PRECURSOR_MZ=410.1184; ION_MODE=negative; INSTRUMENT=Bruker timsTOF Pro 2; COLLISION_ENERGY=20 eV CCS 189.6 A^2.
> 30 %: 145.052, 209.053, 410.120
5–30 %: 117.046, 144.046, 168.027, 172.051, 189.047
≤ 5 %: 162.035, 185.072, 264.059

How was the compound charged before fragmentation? [M-H]-
Which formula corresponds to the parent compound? C19H15F2N7O2
Translate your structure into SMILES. O=C(Cc1noc(Cn2nnc(-c3ccccc3)n2)n1)NCc1ccc(F)cc1F
